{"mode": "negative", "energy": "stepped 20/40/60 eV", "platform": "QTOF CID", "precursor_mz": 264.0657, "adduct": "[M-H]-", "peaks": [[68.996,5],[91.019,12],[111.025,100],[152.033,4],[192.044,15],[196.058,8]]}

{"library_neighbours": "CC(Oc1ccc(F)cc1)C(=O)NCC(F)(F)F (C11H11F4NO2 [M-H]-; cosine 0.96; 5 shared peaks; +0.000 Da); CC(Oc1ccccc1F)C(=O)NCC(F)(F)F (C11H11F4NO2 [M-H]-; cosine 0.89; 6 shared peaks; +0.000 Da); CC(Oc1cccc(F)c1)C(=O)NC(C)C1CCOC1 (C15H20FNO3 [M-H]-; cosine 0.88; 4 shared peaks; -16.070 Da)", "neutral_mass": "265.0726", "formula": "C11H11F4NO2", "fragments": "196.058 C10H8F2NO-, 111.025 C6H4FO-, 91.019 C6H3O-", "smiles": "CC(Oc1cccc(F)c1)C(=O)NCC(F)(F)F"}
